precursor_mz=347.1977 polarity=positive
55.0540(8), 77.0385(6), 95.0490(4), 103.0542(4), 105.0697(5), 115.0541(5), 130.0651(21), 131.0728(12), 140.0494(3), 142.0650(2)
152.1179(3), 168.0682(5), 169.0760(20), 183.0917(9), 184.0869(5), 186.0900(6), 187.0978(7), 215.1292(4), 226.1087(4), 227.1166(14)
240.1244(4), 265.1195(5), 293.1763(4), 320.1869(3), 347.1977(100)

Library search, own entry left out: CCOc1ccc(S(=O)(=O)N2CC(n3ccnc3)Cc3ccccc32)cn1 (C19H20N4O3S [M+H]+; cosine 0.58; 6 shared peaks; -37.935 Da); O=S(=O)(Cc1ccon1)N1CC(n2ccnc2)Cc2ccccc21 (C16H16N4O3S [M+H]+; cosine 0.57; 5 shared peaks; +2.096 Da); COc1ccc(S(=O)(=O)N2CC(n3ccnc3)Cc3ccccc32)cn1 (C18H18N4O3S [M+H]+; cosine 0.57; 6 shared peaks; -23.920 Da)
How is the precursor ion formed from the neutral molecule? [M+H]+
What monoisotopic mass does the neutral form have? 346.1906
Which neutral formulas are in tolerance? C20H22N6 (-0.5 ppm), C14H29F3N2O2S (+0.7 ppm), C9H27FN8O3S (-1.9 ppm), C10H28FN6O4P (+3.0 ppm); 20 CHNOPSFCl formulas within 5 ppm
Best-fit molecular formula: C20H22N6
Anything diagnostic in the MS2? 77.0385 = phenyl
Q: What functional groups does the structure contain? benzene ring, pyrazole, pyrimidine
Inferred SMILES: n1c(C2CCCCC2)nn2cnc3c(cnn3-c3cc(C)ccc3C)c12
Instrument: Orbitrap ID-X, MSn scans merged into one pseudo-MS2
CE: stepped or merged NCE 20/40/60/75
